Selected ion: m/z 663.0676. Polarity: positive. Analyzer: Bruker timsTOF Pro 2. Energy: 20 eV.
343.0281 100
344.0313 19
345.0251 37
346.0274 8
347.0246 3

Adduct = [2M+Na]+
Formula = C15H13ClN2O2S
Rdbe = 10
